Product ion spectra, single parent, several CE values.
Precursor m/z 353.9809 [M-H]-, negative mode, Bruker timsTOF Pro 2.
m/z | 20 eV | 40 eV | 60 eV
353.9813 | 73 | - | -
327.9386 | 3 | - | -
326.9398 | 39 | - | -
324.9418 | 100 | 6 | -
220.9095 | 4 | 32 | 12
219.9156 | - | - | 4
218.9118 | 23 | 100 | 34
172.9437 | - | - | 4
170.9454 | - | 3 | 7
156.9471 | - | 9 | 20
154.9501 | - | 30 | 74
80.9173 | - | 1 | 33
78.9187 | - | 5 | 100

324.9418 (C12H8BrNO3S-) is most intense at low collision energy but is overtaken by 78.9187 (Br-) at high collision energy.
Major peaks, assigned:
324.9418 C12H8BrNO3S-, 218.9118 C6H4BrO2S-, 154.9501 C6H4Br-, 78.9187 Br-
Molecular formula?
C14H14BrNO3S
Translate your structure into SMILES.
CCOc1ccc(NS(=O)(=O)c2ccc(Br)cc2)cc1
